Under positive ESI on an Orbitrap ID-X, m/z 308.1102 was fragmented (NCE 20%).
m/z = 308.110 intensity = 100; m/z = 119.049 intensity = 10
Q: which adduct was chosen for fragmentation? [M+H]+. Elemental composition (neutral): C19H17NOS. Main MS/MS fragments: 119.049 C8H7O+. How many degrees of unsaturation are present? 12. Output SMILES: c1cc(C)ccc1C(=O)CSc1cc(C)c2ccccc2n1.
